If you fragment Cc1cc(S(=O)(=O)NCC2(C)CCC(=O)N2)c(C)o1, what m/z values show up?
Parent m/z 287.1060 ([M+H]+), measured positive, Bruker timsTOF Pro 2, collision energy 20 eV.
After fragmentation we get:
strong (>30%): 95.0497 [C6H7O+] 112.0762 [C6H10NO+] 159.0113 [C6H7O3S+] 287.1065 [C12H19N2O4S+]
medium (5-30%): 111.0443 129.1027 [C6H13N2O+] 175.0533 [C6H11N2O2S+] 191.0492 [C6H11N2O3S+] 205.1335
weak (<5%): 223.1437
CCS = 166.3
